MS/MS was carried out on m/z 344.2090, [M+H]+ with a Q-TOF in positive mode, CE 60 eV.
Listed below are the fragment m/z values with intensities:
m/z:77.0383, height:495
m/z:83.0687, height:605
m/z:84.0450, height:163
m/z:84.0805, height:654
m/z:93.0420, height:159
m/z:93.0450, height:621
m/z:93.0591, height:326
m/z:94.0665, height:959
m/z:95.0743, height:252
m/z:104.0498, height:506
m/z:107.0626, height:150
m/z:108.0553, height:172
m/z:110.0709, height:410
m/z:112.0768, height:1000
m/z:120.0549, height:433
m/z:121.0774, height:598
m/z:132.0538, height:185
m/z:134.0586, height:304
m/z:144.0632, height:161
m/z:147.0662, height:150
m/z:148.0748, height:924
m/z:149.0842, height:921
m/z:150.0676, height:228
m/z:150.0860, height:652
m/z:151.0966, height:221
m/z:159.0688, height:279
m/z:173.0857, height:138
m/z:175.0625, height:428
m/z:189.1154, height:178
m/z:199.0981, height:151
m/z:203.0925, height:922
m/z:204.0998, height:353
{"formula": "C18H25N5O2", "smiles": "Cc1n[nH]c2ncc(NC(=O)C3CCN(C(=O)C(C)(C)C)CC3)cc12"}
